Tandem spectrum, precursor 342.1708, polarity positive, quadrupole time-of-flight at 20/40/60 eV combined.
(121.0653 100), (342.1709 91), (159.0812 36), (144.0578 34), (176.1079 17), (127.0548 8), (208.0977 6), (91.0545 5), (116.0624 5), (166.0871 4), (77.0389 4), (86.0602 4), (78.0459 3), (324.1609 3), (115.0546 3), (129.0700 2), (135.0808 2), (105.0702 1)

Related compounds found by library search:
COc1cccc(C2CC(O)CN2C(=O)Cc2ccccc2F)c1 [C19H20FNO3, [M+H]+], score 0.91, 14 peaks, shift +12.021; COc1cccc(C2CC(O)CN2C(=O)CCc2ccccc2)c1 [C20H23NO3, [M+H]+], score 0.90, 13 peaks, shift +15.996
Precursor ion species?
[M+H]+
Monoisotopic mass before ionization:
341.1627
MolecularFormula:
C20H23NO4
Canonical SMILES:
COc1ccc(CC(=O)N2CC(O)CC2c2cccc(OC)c2)cc1
